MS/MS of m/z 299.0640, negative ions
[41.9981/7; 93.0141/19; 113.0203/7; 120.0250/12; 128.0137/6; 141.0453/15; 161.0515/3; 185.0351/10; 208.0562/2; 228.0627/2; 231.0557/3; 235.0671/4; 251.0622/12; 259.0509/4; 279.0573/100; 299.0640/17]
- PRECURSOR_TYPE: [M-H]-
- Anyone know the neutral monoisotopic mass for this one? 300.0710
- MolecularFormula: C16H10F2N2O2
- Main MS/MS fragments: 279.0573 C16H8FN2O2-, 251.0622 C15H8FN2O-, 185.0351 C10H5N2O2-, 141.0453 C9H5N2-, 120.0250 C7H3FN-, 113.0203 C6H3F2-, 93.0141 C6H2F-, 41.9981 CNO-
- Structure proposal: O=C(Nc1nc(-c2ccccc2)co1)c1ccc(F)cc1F
- Which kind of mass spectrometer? Orbitrap ID-X
- Collision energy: merged NCE 20/30/60
